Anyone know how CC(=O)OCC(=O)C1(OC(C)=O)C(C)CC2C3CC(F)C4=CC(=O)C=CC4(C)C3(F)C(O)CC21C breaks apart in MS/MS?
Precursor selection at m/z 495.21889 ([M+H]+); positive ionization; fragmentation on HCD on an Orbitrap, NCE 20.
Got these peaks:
strong (>30%): 101.02286 [C4H5O3+] 317.15320 289.15860 279.13776 299.14310 275.14264 277.15848 335.16409
medium (5-30%): 307.16925 121.06449 [C8H9O+] 43.01763 [C2H3O+] 293.15265 161.09584 [C11H13O+] 297.16428 135.08006 [C9H11O+] 261.12625 171.08038 [C12H11O+] 273.12817 [C17H18FO2+] 337.15729 61.02803 [C2H5O2+]
